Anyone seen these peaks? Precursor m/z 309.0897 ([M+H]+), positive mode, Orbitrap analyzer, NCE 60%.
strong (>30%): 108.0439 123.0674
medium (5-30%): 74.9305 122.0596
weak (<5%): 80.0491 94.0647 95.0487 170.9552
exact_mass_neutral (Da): 308.0831
What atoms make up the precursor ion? C14H17N2O4S+
Formula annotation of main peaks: 123.0674 C7H9NO+, 122.0596 C7H8NO+, 108.0439 C6H6NO+, 95.0487 C6H7O+, 80.0491 C5H6N+
Deduce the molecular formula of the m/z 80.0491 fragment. C5H6N+
Which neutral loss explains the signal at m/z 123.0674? C7H8NO3S
Q: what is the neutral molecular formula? C14H16N2O4S
What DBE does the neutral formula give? 8
Annotated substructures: methoxy, aniline nitrogen, sulfonamide, benzene ring
Assigned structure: COc1ccc(NS(=O)(=O)c2cc(N)ccc2OC)cc1
